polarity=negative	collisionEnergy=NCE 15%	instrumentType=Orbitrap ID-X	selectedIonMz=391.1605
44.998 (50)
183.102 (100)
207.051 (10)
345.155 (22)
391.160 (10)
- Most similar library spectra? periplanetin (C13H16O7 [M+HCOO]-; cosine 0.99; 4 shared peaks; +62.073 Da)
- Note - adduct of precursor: [M+HCOO]-
- Determine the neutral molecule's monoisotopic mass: 346.1628
- What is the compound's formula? C16H26O8
- Precursor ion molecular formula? C17H27O10-
- Which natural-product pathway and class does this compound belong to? Terpenoids > Monoterpenoids > Acyclic monoterpenoids
- Structure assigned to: [(2S,3R,4S,5S,6R)-3,4,5-trihydroxy-6-(hydroxymethyl)oxan-2-yl] (2E,6E)-8-hydroxy-2,6-dimethylocta-2,6-dienoate
- Tentative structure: CC(=CCO)CCC=C(C)C(=O)OC1OC(CO)C(O)C(O)C1O
- Taxonomic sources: Radermachera sinica, Penstemon virens
